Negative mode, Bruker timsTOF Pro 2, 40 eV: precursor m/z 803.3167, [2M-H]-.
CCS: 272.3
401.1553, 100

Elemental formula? C21H26N2O4S
